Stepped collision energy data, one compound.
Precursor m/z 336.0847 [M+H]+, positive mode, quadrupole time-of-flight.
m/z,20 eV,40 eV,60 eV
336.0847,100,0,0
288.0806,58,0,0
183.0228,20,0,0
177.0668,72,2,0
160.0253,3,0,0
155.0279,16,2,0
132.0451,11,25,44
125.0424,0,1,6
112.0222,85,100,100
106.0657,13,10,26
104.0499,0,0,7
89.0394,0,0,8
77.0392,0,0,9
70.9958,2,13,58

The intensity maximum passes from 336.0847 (C15H18N3O2S2+) at low energy to 112.0222 (C5H6NS+) at high energy.
{"formula": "C15H17N3O2S2", "smiles": "CSCc1ccc(NC(=O)C(=O)NCc2csc(C)n2)cc1"}
